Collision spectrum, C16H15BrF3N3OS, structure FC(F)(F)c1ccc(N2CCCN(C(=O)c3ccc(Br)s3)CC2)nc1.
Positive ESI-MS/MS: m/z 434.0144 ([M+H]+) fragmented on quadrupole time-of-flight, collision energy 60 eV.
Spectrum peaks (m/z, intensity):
**major (above 30% of base peak)** 188.9005 [C5H2BrOS+]
**moderate (5-30%)** 116.9338, 160.9058 [C4H2BrS+]
**minor (below 5%)** 81.9877 [C4H2S+]
